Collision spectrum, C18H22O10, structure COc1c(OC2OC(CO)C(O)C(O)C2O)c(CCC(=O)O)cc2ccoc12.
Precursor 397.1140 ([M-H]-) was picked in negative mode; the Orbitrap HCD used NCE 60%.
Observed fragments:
S [>30%]: m/z 176.0477
M [5-30%]: m/z 202.0270
W [<5%]: m/z 174.0322 / 191.0712 / 217.0502 / 161.0243
